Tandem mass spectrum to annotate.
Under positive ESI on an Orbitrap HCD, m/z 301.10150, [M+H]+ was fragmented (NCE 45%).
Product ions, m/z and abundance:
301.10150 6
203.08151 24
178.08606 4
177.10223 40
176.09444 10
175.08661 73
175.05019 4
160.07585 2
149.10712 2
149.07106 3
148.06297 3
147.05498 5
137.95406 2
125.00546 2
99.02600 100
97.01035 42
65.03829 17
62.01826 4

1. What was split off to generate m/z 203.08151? C5H6S
2. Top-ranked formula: C16H16N2O2S
3. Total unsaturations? 10
4. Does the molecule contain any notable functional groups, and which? amide, lactam, benzene ring, thiophene
5. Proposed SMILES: CCN1C(=O)Cc2cc(NC(=O)Cc3cccs3)ccc21
6. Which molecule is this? N-(1-ethyl-2-oxoindolin-5-yl)-2-(thiophen-2-yl)acetamide
